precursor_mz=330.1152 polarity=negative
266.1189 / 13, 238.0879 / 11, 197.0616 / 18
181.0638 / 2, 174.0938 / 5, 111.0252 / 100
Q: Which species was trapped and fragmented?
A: [M-H]-
Q: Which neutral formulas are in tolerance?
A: C18H18FNO4 (+1.5 ppm), C13H27ClFNOS2 (+5.5 ppm), C16H15F2N5O (-6.0 ppm), C13H21N3O5S (+6.9 ppm); 58 CHNOPSFCl formulas within 10 ppm
Q: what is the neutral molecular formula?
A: C18H18FNO4
Q: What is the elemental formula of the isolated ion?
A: C18H17FNO4-
Q: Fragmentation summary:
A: 266.1189 C17H16NO2-; 238.0879 C15H12NO2-; 197.0616 C10H10FO3-; 111.0252 C6H4FO-
Q: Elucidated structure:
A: O=C(O)C1c2ccccc2OCCN1CCOc1ccccc1F
Q: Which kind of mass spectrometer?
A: Bruker timsTOF Pro 2
Q: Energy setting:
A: 20 eV
Q: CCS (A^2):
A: 178.1
